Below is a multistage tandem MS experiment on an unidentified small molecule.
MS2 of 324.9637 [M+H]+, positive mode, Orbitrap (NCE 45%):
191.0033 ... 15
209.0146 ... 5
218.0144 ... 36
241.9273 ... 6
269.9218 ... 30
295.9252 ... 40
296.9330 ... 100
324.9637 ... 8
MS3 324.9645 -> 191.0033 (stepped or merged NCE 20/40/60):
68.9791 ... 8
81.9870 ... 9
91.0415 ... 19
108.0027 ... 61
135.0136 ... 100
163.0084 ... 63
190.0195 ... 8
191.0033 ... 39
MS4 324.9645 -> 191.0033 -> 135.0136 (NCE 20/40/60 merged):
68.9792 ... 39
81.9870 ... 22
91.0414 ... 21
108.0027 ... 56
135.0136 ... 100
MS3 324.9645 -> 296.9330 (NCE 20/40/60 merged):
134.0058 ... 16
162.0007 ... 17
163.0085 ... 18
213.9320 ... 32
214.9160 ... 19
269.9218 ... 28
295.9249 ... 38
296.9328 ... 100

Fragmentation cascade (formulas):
C12H10BrN2O2S+ -(C2H4)-> C10H6BrN2O2S+
Q: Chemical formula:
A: C12H9BrN2O2S
Q: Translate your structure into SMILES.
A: CCOc1c(Br)ccc2c1sc1nc[nH]c(=O)c12
